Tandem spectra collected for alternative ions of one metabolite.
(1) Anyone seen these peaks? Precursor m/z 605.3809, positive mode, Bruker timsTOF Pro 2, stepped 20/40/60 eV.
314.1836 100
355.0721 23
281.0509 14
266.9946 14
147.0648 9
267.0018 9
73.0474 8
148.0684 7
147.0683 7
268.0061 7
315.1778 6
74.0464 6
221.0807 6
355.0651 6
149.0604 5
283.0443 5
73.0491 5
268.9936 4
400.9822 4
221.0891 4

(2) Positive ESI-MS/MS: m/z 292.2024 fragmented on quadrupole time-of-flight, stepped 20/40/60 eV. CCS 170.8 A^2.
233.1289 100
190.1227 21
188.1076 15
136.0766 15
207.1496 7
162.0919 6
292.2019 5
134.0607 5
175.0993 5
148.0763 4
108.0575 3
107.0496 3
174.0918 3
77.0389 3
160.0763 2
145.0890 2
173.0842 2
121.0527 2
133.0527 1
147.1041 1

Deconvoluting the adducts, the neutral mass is 291.1958 from 605.3809 as [2M+Na]+, 291.1951 from 292.2024 as [M+H]+.
Q: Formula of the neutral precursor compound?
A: C16H25N3O2
Q: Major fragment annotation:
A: from the [M+H]+ precursor, 233.1289 C13H17N2O2+, 207.1496 C12H19N2O+, 190.1227 C12H16NO+, 188.1076 C12H14NO+, 136.0766 C8H10NO+
Q: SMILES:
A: c1(OC)cccc(N2CCC(CNC(=O)NC(C)C)C2)c1
